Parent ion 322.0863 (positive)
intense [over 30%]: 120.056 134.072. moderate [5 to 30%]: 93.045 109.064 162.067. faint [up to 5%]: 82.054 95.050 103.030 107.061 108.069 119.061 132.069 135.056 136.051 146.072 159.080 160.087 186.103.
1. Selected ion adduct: [M+H]+
2. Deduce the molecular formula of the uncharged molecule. C14H15N3O4S
3. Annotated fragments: 162.067 C8H8N3O+, 134.072 C7H8N3+, 120.056 C6H6N3+
4. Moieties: lactam; sulfonamide; pyridine; furan
5. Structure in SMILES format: Cc1cc(S(=O)(=O)N2CCC(=O)Nc3cccnc32)c(C)o1
6. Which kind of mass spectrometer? Bruker timsTOF Pro 2
7. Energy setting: 60 eV
8. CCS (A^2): 167.3
